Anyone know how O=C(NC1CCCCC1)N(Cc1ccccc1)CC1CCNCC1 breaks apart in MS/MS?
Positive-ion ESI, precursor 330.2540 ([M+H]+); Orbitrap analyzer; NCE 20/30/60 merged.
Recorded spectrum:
55.054 (2, C4H7+), 83.085 (3, C6H11+), 91.054 (44, C7H7+), 98.096 (100, C6H12N+), 205.170 (36, C13H21N2+), 231.150 (9, C14H19N2O+), 330.254 (33, C20H32N3O+)
